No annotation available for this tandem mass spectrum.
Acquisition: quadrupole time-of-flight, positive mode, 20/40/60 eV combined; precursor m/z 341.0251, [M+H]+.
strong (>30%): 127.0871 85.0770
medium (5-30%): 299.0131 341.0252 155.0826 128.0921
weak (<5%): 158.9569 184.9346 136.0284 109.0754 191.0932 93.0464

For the [M+H]+ case the neutral comes to 341.0251 - 1.0073 = 340.0178 Da.
The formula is C12H13BrN4O3 (+2.1 ppm, RDBE 8).
Taking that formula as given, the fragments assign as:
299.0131 C10H12BrN4O2+, loss of ketene (C2H2O)
184.9346 C5H2BrN2O+, loss of C7H12N2O2
136.0284 C6H4N2O2+, loss of C6H10BrN2O
127.0871 C6H11N2O+, loss of C6H3BrN2O2
109.0754 C6H9N2+, loss of C6H5BrN2O3
85.0770 C4H9N2+, loss of C8H5BrN2O3
Substructure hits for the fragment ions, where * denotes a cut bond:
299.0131 *N1CCC(N)(c2nc(-c3ccc(Br)o3)no2)C1
136.0284 *c1ccc(-c2noc(*)n2)o1
127.0871 *C1(N)CCN(C(C)=O)C1
85.0770 *N1CCC(*)(N)C1
The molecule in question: 1-{3-amino-3-[3-(5-bromofuran-2-yl)-1,2,4-oxadiazol-5-yl]pyrrolidin-1-yl}ethan-1-one (C12H13BrN4O3), SMILES C1N(C(C)=O)CCC1(N)c1nc(-c2ccc(Br)o2)no1.
